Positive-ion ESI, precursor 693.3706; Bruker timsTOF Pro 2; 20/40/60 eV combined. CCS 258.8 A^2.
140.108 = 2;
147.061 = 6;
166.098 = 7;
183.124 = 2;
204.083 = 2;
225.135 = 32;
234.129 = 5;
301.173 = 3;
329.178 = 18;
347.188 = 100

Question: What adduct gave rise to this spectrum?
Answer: [2M+H]+
Question: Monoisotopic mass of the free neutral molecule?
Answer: 346.1805
Question: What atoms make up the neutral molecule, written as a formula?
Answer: C18H23FN4O2
Question: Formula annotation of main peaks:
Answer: 347.188 C18H24FN4O2+; 225.135 C10H17N4O2+; 166.098 C8H12N3O+
Question: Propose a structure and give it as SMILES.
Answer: CC(C)CCn1cc(C(=O)N2CC(O)CC2c2cccc(F)c2)nn1
